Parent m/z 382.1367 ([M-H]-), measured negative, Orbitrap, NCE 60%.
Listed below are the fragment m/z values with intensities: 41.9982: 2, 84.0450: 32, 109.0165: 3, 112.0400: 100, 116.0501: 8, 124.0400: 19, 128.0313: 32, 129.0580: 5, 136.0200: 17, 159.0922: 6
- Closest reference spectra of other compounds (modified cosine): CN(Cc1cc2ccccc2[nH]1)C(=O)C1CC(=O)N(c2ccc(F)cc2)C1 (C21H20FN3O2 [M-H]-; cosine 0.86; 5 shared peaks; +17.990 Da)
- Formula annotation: C21H19F2N3O2
- Peak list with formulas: 136.0200 C7H3FNO-, 128.0313 C6H4F2N-, 124.0400 C6H6NO2-, 112.0400 C5H6NO2-, 84.0450 C4H6NO-
- Compound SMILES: CN(Cc1cc2ccccc2[nH]1)C(=O)C1CC(=O)N(c2c(F)cccc2F)C1
